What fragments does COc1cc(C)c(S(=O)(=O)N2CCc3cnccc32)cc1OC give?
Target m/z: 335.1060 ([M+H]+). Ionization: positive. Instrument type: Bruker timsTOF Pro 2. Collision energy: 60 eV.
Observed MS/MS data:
78.047 55
79.055 38
92.050 109 C6H6N+
93.058 685 C6H7N+
107.050 49 C7H7O+
108.057 55 C7H8O+
119.061 999 C7H7N2+
121.029 123
121.077 36 C7H9N2+
136.052 74 C8H8O2+
151.076 27 C9H11O2+
